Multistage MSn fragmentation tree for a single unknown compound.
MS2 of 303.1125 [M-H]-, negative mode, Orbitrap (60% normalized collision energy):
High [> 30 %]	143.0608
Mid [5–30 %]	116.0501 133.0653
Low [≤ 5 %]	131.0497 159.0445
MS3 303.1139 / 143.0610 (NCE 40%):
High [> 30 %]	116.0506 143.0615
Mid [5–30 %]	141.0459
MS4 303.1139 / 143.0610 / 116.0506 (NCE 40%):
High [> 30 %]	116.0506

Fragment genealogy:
C19H15N2O2-, minus C10H8O2 gives C9H7N2-, minus CHN gives C8H6N-
- Anyone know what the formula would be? C19H16N2O2
- SMILES: O=C(Nc1cnc2ccccc2c1)C1CCOc2ccccc21
